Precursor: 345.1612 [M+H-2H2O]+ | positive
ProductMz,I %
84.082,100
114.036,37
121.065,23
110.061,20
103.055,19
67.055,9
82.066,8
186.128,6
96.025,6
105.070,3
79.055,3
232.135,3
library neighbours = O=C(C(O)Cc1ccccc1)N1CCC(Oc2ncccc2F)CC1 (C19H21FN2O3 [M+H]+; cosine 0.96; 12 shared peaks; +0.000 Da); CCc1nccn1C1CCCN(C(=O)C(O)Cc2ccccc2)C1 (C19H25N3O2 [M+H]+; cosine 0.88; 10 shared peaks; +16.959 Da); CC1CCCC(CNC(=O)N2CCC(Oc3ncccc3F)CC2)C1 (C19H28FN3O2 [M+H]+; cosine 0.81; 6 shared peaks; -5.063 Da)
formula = C22H24N2O4
fragments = 186.128 C13H16N+, 121.065 C8H9O+, 114.036 C8H4N+, 110.061 C6H8NO+, 103.055 C8H7+, 84.082 C5H10N+, 82.066 C5H8N+, 67.055 C5H7+
smiles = O=C(O)c1ccc(CCC(=O)N2CCCN(C(=O)c3ccccc3)CC2)cc1
instrument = Bruker timsTOF Pro 2
collision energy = 40 eV
ccs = 181.8
